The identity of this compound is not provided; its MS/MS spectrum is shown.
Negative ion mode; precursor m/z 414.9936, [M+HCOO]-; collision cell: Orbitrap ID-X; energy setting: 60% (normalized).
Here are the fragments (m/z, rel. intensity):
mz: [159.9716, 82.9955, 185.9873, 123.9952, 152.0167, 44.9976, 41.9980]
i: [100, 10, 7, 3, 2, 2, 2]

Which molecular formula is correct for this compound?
C15H12Cl2N2O3S
Connectivity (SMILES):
O=C(NCC1CN(c2ccc(Cl)c(Cl)c2)C(=O)O1)c1cccs1
